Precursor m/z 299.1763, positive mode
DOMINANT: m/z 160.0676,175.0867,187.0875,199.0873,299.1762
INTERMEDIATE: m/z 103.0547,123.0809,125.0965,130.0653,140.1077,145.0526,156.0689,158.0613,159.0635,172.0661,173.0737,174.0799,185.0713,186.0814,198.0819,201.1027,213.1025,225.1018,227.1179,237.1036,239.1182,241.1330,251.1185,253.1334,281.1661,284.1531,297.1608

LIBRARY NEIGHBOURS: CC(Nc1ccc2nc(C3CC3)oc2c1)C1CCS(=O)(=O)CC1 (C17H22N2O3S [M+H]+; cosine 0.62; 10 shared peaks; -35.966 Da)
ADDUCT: [M+H]+
NEUTRAL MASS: 298.1681
CANDIDATE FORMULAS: C18H22N2O2 (+3.0 ppm), C10H26N4O4S (+5.2 ppm), C11H27FN4S2 (+9.7 ppm); 24 CHNOPSFCl formulas within 10 ppm
FORMULA: C18H22N2O2
PRECURSOR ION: C18H23N2O2+
SMILES: COc1cccc2c(N3CCC(C4(O)CC4)CC3)nccc12
NAME: 1-[1-(5-methoxyisoquinolin-1-yl)piperidin-4-yl]cyclopropan-1-ol
INSTRUMENT: Bruker timsTOF Pro 2
COLLISION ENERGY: 40 eV
CCS: 172.8
